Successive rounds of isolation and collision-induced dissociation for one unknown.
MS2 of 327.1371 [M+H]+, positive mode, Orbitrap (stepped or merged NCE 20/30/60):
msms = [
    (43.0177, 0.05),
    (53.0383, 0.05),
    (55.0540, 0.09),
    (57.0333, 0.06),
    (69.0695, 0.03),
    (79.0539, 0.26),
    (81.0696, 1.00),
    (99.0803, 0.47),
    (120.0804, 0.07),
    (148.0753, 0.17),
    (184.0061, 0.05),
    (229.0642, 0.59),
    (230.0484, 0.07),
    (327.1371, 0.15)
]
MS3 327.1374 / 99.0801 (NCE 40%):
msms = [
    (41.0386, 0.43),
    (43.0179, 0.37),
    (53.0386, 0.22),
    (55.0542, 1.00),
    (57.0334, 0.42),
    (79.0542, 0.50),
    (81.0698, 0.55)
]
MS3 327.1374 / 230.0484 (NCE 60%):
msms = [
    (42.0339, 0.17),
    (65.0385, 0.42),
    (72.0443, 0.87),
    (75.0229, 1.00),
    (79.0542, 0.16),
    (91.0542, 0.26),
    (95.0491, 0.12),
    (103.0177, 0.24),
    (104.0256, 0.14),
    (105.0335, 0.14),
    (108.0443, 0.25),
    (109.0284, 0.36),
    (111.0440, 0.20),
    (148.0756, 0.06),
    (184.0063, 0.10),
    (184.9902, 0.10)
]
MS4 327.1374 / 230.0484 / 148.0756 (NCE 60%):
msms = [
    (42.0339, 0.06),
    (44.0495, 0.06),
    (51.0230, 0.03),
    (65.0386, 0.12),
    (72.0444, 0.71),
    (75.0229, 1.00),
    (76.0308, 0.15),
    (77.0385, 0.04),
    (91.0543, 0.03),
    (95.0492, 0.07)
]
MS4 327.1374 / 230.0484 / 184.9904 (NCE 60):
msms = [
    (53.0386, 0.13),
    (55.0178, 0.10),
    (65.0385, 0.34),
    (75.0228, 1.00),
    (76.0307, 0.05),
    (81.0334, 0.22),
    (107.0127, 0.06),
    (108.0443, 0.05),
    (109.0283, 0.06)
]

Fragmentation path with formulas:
C15H23N2O4S+, minus C9H12N2O3S gives C6H11O+
Neutral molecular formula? C15H22N2O4S
Deduced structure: CN(C)C(=O)c1cccc(S(=O)(=O)NC2CCCOCC2)c1
